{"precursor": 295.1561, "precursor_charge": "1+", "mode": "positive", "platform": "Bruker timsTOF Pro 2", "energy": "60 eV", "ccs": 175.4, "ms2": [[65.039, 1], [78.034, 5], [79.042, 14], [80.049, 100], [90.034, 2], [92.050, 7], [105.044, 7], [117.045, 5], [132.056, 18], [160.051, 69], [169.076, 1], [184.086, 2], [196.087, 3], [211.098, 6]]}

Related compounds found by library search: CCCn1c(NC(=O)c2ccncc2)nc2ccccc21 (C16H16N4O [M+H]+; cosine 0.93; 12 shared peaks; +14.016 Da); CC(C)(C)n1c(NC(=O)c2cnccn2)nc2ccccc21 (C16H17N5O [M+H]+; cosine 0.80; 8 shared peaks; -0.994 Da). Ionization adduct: [M+H]+. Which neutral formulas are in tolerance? C14H27FOS2 (+0.3 ppm), C17H18N4O (+2.6 ppm), C13H24ClFN2O2 (-7.5 ppm); 21 CHNOPSFCl formulas within 10 ppm. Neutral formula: C17H18N4O. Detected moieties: amide; benzene ring; pyridine; imidazole. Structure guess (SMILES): CC(C)(C)n1c(NC(=O)c2ccncc2)nc2ccccc21.
